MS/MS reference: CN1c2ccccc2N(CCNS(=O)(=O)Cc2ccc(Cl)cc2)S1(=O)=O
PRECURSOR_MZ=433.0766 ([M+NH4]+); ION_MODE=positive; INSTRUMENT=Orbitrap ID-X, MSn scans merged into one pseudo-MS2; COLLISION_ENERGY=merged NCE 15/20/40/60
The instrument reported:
large (over 30%): 119.060 125.015 135.091 352.087
medium (5 to 30%): 65.038 120.068 154.042
small (up to 5%): 91.054 92.049 259.100
